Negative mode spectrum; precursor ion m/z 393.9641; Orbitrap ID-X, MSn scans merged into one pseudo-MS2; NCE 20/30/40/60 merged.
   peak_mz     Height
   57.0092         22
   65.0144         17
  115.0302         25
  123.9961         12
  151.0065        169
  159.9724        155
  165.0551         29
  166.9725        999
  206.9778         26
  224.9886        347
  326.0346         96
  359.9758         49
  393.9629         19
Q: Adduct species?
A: [M-H]-
Q: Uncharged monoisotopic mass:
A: 394.9721
Q: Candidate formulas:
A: C12HClF3N9S (-0.6 ppm), C16H11Cl2N3OS2 (-1.7 ppm), C11H11Cl2F3NO5P (+2.5 ppm), C11H5ClF3N5O4S (+2.8 ppm); 76 CHNOPSFCl formulas within 5 ppm
Q: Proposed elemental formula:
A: C16H11Cl2N3OS2
Q: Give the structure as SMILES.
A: O=C(NNC(=S)Nc1ccc(Cl)cc1)c1sc2ccccc2c1Cl
